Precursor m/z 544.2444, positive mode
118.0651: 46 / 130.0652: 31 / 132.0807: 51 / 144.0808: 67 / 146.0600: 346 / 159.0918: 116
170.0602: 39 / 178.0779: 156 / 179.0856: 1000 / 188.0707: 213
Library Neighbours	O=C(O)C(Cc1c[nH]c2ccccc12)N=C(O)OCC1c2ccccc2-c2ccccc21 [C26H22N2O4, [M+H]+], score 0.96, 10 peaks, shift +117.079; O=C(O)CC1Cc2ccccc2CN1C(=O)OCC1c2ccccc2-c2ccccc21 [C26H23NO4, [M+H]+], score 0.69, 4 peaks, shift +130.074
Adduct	[M+NH4]+
Formula	C31H30N2O6
Precursor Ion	C31H34N3O6+
Class	Benzenoids > Fluorenes
Groups	carboxylic acid; carbamate; benzene ring; indole
Smiles	CC(C)(C)OC(=O)n1cc(CC(NC(=O)OCC2c3ccccc3-c3ccccc32)C(=O)O)c2ccccc21
Name	Fmoc-D-Trp(Boc)-OH
Instrument	Orbitrap ID-X
Collision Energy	NCE 60
